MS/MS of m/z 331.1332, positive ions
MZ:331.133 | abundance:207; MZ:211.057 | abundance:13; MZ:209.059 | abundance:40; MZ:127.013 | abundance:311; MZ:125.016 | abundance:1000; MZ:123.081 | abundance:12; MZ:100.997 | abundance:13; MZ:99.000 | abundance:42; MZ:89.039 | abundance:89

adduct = [M+H]+
formula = C17H19ClN4O
fragments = 209.059 C9H10ClN4+, 125.016 C7H6Cl+, 89.039 C7H5+
diagnostic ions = 125.016 = chlorobenzyl
smiles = c1nc(NC(=O)C2CC23CCCC3)nn1Cc1ccc(Cl)cc1
instrument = Bruker timsTOF Pro 2
collision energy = 20/40/60 eV combined
ccs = 187.3
